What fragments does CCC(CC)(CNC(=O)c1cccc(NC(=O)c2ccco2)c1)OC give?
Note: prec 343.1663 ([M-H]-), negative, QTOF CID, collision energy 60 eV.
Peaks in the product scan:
118.0301 100 C7H4NO-
67.0188 26 C4H3O-
173.0387 21
92.0489 18
145.0401 7 C8H5N2O-
173.0305 4
135.0554 4 C7H7N2O-
Collision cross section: 192.5
